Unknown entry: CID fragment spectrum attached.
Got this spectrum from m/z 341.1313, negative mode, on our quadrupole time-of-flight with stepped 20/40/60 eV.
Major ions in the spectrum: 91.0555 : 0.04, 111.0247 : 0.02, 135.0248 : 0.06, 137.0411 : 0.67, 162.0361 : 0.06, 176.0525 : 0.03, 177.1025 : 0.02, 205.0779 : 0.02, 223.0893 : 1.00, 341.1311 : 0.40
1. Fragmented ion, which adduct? [M-H]-
2. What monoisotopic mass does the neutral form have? 342.1380
3. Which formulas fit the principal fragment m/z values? 223.0893 C11H12FN2O2-; 176.0525 C10H7FNO-; 162.0361 C9H5FNO-; 137.0411 C8H6FO-; 135.0248 C8H4FO-; 91.0555 C7H7-
4. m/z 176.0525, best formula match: C10H7FNO-
5. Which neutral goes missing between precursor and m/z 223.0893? C8H6O
6. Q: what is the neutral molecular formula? C19H19FN2O3
7. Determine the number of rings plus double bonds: 11
8. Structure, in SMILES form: O=C(Cc1ccccc1)NCCNC(=O)C1Cc2cc(F)ccc2O1
